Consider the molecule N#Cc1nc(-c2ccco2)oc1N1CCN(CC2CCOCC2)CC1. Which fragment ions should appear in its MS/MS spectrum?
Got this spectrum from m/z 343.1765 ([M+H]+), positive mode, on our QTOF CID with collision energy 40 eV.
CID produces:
strong (>30%): 257.104 131.025 99.081 81.071
medium (5-30%): 343.179 245.104 244.096 230.094 229.072 217.108 215.093 202.061 188.083 159.020 149.083 97.077 95.014 85.077 79.055 69.071
